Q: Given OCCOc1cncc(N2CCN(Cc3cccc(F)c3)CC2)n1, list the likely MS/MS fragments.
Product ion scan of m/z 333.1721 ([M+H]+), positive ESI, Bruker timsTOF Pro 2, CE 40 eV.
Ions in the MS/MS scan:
109.0456 100 C7H6F+
111.0433 10
112.0510 16
124.0511 21 C5H6N3O+
125.0587 11
138.0669 34
152.0868 10 C9H11FN+
156.0771 21 C6H10N3O2+
169.0854 11 C7H11N3O2+
179.0927 16 C8H11N4O+
182.0932 39 C8H12N3O2+
209.1041 18 C9H13N4O2+
CCS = 177.4
